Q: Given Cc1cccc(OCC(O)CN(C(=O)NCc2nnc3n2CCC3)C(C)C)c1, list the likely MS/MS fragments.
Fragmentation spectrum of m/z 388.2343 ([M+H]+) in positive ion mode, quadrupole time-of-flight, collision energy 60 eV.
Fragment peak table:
strong (>30%): 122.072
medium (5-30%): 165.078 110.072 91.055 119.086
weak (<5%): 121.065 147.080 68.050 139.098 93.057
